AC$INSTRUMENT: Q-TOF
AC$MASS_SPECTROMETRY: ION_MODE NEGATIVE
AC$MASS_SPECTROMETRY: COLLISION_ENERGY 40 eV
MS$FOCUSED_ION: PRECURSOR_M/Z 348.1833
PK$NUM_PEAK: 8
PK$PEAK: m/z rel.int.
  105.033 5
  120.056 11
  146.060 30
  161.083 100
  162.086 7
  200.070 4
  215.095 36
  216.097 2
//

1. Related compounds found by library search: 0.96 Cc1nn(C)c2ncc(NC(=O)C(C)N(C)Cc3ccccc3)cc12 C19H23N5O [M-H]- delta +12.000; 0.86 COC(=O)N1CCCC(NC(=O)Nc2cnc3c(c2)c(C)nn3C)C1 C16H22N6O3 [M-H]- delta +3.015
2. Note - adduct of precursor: [M-H]-
3. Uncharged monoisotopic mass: 349.1903
4. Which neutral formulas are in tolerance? C12H25ClFN9 (+0.1 ppm), C20H23N5O (+0.9 ppm), C12H27N7O3S (+2.8 ppm), C17H33ClNO2P (-9.1 ppm); 31 CHNOPSFCl formulas within 10 ppm
5. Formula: C20H23N5O
6. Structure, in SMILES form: O=C(Nc1cnc2c(c1)c(C)nn2C)C(C)N1CCc2ccccc2C1
